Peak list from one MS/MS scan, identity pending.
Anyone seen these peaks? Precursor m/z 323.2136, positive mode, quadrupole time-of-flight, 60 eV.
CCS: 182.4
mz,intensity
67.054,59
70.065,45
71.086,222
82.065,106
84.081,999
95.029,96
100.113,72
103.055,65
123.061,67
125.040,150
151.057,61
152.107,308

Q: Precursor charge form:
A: [M+H]+
Q: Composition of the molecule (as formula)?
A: C18H27FN2O2
Q: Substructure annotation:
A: amide; primary amine; benzene ring; piperidine; aryl fluoride
Q: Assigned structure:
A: CCC(CC)(CN)C(=O)N1CCC(Oc2ccc(F)cc2)CC1
Q: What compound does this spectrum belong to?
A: 2-(aminomethyl)-2-ethyl-1-[4-(4-fluorophenoxy)piperidin-1-yl]butan-1-one
